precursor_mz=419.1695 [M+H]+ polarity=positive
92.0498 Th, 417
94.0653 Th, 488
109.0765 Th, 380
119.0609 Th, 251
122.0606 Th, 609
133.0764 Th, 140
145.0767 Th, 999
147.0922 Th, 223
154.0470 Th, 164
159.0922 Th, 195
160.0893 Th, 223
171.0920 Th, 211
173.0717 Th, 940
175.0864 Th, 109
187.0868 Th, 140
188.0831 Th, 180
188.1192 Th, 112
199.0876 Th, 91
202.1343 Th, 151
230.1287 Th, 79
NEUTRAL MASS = 418.1617
CANDIDATE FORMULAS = C21H21F3N4O2 (+1.3 ppm), C16H28ClN6O3P (-6.4 ppm), C19H31Cl2F3O2 (-7.4 ppm), C12H23N10O5P (+7.6 ppm), C12H31N6O4PS2 (+8.7 ppm); 159 CHNOPSFCl formulas within 10 ppm
FORMULA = C21H21F3N4O2
FRAGMENTS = 147.0922 C9H11N2+; 122.0606 C7H8NO+; 119.0609 C7H7N2+; 94.0653 C6H8N+; 92.0498 C6H6N+
GROUPS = amide, tertiary amine, benzene ring, pyridine, pyrimidine, trifluoromethyl
SMILES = CCN(CC(=O)Nc1ccccc1C(F)(F)F)Cc1cc(=O)n2cc(C)ccc2n1
INSTRUMENT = Bruker timsTOF Pro 2
COLLISION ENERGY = 60 eV
CCS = 196.4
